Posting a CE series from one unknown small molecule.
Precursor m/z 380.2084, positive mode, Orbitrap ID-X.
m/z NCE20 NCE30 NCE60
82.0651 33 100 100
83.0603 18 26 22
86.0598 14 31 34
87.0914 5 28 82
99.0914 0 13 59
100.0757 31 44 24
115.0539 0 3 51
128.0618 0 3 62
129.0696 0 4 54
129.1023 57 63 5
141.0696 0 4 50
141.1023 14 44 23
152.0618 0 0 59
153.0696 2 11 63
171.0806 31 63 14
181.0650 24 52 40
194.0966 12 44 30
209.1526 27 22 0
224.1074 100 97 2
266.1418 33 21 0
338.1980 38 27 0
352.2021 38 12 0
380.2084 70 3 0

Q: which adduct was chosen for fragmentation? [M+H]+. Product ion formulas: 338.1980 C19H24N5O+; 171.0806 C12H11O+; 153.0696 C12H9+; 152.0618 C12H8+; 141.1023 C7H13N2O+; 141.0696 C11H9+; 129.1023 C6H13N2O+; 129.0696 C10H9+. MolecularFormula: C21H25N5O2. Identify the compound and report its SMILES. CC(=O)N1CCN(Cc2cn(CCOc3cccc4ccccc34)nn2)CC1.
